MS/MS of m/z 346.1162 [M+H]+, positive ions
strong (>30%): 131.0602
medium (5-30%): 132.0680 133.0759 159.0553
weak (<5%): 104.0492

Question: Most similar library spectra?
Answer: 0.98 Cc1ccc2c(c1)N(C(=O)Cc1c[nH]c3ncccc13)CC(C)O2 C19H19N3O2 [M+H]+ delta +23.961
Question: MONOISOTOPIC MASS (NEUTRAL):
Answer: 345.1089
Question: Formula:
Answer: C18H14F3N3O
Question: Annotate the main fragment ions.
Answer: 159.0553 C9H7N2O+, 133.0759 C8H9N2+, 132.0680 C8H8N2+, 131.0602 C8H7N2+
Question: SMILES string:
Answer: O=C(Cc1c[nH]c2ncccc12)N1CCc2c1cccc2C(F)(F)F
Question: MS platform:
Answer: Orbitrap ID-X
Question: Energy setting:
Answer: NCE 60
